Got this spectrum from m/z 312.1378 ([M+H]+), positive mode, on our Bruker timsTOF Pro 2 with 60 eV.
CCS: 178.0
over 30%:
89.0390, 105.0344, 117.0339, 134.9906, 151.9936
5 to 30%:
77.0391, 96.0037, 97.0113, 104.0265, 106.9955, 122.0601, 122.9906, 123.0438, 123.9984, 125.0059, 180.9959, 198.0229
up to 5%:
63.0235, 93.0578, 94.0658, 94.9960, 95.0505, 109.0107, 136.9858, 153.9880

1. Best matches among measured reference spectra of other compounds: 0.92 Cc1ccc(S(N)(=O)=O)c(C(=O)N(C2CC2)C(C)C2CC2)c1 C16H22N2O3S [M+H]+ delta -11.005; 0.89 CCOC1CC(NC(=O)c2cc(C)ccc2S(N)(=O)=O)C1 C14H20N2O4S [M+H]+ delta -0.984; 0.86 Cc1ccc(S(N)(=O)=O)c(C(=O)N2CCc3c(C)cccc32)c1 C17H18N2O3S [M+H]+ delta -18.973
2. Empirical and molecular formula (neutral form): C14H21N3O3S
3. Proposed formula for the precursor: C14H22N3O3S+
4. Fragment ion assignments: 134.9906 C7H3OS+, 117.0339 C8H5O+, 89.0390 C7H5+
5. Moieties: amide; secondary amine; sulfonamide; benzene ring; piperidine
6. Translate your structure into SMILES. CNC1CCCN(C(=O)c2ccc(C)c(S(N)(=O)=O)c2)C1
